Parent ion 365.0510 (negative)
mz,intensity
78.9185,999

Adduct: [M-H]-
Formula: C16H19BrN2O3
Groups: amide, alcohol, benzene ring, indole, aryl bromide
Smiles: C1COCCC1(CO)NC(=O)Cc1c[nH]c2cc(Br)ccc12
Instrument: Bruker timsTOF Pro 2
Collision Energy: 60 eV
Ccs: 185.8
